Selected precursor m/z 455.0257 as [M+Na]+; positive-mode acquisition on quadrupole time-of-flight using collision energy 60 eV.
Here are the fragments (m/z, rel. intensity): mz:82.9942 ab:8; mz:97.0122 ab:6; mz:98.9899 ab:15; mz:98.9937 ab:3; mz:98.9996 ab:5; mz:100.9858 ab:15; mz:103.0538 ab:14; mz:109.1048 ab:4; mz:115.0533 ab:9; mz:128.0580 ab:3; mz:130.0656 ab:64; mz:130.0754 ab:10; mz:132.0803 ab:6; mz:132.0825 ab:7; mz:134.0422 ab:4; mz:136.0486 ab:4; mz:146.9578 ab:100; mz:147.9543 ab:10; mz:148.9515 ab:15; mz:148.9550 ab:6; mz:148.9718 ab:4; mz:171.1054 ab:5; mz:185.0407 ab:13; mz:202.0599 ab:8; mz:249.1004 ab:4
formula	C20H17ClN2O3S2
smiles	c1cccc(NC(=O)C2Cc3ccccc3CN2S(=O)(=O)c2cccs2)c1Cl
